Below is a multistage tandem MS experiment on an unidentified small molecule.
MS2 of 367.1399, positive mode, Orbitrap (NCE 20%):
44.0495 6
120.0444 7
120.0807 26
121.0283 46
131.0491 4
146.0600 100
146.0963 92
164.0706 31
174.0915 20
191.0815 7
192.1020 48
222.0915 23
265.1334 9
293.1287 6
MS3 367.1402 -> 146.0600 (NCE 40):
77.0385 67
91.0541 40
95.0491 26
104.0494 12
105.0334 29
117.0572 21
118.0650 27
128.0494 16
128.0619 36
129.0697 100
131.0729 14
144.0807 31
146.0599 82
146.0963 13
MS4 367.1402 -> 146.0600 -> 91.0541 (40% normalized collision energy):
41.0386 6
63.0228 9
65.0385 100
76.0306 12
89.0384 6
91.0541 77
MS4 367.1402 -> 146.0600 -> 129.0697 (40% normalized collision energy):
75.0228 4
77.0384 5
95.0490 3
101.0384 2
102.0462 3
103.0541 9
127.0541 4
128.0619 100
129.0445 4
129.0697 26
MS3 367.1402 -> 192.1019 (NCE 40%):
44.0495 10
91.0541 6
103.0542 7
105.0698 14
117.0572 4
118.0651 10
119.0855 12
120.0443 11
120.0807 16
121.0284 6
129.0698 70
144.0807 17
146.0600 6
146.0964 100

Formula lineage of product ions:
C19H19N4O4+ -(C10H11N3O3)-> C9H8NO+ -(C2HNO)-> C7H7+
C19H19N4O4+ -(C8H5N3O2)-> C11H14NO2+
- Ionization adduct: [M+H]+
- Candidate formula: C19H18N4O4
- SMILES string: CC(C(=O)NC(Cc1ccccc1)C(=O)O)n1nnc2ccccc2c1=O
